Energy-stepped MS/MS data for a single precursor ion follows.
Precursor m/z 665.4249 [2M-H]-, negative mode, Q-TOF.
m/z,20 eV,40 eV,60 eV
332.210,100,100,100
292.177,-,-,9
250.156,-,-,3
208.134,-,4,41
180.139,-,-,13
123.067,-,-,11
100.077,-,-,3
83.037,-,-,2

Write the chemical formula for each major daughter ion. 332.210 C17H26N5O2-, 208.134 C12H18NO2-, 180.139 C11H18NO-, 123.067 C5H7N4-
Empirical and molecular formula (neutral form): C17H27N5O2
Assigned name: N-(4-cyclopropyl-4H-1,2,4-triazol-3-yl)-4-(2,2-dimethylpropanamido)cyclohexane-1-carboxamide
Write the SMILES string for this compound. CC(C)(C)C(=O)NC1CCC(C(=O)Nc2nncn2C2CC2)CC1
